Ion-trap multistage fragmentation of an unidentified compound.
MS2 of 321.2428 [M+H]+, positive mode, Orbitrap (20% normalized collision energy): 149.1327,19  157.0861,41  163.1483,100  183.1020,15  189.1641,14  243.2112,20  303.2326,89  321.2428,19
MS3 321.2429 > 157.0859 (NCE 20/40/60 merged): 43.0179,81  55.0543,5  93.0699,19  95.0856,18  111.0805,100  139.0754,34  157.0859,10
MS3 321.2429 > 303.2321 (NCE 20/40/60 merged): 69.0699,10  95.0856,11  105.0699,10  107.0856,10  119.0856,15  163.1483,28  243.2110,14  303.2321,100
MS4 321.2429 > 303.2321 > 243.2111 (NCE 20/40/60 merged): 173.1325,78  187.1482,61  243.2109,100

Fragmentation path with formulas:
C20H33O3+ -(C12H20)-> C8H13O3+
C20H33O3+ -(H2O)-> C20H31O2+ -(C2H4O2)-> C18H27+
1. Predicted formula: C20H32O3
2. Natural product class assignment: Terpenoids > Diterpenoids
3. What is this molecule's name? Grindelic acid
4. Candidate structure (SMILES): C1(C)(C)CCCC2(C)C1CC=C(C)C21CCC(C)(CC(=O)O)O1
5. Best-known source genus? Grindelia
